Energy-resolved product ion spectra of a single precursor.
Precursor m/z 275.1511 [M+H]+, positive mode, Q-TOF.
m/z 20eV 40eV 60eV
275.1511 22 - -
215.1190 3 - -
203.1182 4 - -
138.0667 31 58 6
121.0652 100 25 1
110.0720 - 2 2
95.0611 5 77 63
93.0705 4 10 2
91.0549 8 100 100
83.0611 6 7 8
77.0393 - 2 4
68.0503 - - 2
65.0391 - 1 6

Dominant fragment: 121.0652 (C8H9O+) at low energy, 91.0549 (C7H7+) at high energy.
Fragments: 138.0667 C6H8N3O+, 121.0652 C8H9O+, 95.0611 C5H7N2+, 91.0549 C7H7+
Formula: C14H18N4O2
Smiles: C(NC(=O)NCc1ccccc1OC)c1ccnn1C
